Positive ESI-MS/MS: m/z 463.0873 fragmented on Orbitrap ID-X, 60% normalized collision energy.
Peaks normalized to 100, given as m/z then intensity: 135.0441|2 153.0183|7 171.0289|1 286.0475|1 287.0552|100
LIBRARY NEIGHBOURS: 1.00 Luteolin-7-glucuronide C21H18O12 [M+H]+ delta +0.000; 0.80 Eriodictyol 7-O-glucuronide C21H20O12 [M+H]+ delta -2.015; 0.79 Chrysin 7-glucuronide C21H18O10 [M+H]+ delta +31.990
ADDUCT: [M+H]+
FORMULA: C21H18O12
NP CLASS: Shikimates and Phenylpropanoids; Flavonoids; Flavones
SMILES: O=C(O)C1OC(Oc2cc(-c3cc(=O)c4c(O)cc(O)cc4o3)ccc2O)C(O)C(O)C1O
NAME: Luteolin 3'-o-glucuronide
